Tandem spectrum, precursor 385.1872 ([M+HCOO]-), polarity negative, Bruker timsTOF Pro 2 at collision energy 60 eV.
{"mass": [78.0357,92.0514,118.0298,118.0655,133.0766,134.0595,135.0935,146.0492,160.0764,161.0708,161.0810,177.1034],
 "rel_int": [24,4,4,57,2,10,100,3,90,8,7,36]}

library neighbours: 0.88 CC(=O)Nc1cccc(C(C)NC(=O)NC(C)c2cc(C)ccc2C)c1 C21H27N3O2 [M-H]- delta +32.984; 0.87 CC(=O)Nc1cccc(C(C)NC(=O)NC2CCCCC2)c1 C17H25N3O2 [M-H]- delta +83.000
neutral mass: 340.1899
candidate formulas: C12H21FN10O (+1.8 ppm), C19H24N4O2 (-2.7 ppm), C11H26ClFN8O (-3.6 ppm), C13H30Cl2N6 (-5.6 ppm), C16H27F3O4 (+8.4 ppm); 36 CHNOPSFCl formulas within 10 ppm
formula: C19H24N4O2
precursor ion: C20H25N4O4-
rdbe: 10
groups: amide; urea; benzene ring; pyridine
smiles: CCC(NC(=O)NC(C)c1cccc(NC(C)=O)c1)c1ccncc1
